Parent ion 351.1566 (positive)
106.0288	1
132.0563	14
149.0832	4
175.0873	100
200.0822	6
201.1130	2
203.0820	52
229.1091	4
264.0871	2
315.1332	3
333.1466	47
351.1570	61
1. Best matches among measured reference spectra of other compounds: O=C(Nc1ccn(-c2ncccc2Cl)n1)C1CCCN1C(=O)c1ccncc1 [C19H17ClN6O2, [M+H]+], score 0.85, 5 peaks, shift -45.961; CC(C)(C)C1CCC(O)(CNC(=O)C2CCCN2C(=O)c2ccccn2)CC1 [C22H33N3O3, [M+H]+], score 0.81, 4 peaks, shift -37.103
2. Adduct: [M+H]+
3. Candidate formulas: C18H18N6O2 (+0.6 ppm), C16H27ClO6 (-0.8 ppm), C17H23ClN4O2 (-4.7 ppm), C20H24F2OS (-6.5 ppm); 72 CHNOPSFCl formulas within 10 ppm
4. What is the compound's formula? C18H18N6O2
5. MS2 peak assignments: 333.1466 C18H17N6O+, 203.0820 C11H11N2O2+, 200.0822 C11H10N3O+, 175.0873 C10H11N2O+, 132.0563 C7H6N3+
6. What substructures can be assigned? amide, pyridine, pyrrolidine
7. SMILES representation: c1cccc(C(=O)N2CCCC2C(=O)NCc2nnc3ccccn23)n1
8. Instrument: Bruker timsTOF Pro 2
9. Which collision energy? 20 eV
10. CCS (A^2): 178.2
